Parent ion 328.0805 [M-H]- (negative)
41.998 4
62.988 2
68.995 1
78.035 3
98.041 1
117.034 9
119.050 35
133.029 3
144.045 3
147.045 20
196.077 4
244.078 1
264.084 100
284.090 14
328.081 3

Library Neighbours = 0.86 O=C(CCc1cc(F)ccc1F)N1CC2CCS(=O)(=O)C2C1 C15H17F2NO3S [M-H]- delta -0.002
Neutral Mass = 329.0875
Formula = C15H14F3NO4
Fragments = 284.090 C14H13F3NO2-; 264.084 C14H12F2NO2-; 147.045 C9H7O2-; 119.050 C8H7O-; 117.034 C8H5O-
Diagnostic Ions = 41.998 = cyanate
Smiles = O=C(C1COc2ccccc21)N1CCC(C(=O)O)(C(F)(F)F)C1
Instrument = Orbitrap ID-X
Collision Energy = NCE 15/20/60 merged
